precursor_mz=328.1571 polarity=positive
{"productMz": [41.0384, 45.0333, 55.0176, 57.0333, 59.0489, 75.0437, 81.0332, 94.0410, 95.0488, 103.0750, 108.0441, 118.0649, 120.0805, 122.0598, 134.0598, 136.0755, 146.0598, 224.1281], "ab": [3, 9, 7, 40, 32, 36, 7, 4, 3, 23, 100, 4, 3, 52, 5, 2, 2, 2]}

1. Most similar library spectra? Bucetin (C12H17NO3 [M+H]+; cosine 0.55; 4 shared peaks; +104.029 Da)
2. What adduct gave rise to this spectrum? [M]+
3. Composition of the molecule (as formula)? C16H26NO4S+
4. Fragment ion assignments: 122.0598 C7H8NO+; 108.0441 C6H6NO+; 103.0750 C5H11O2+; 75.0437 C3H7O2+; 59.0489 C3H7O+; 57.0333 C3H5O+; 55.0176 C3H3O+; 45.0333 C2H5O+
5. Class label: Benzenoids > Phenol ethers
6. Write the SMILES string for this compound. CCOCC(O)COc1ccc(NC(=O)CC[S+](C)C)cc1
7. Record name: Suplatast
8. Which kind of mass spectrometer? Orbitrap ID-X
9. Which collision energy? 60% (normalized)
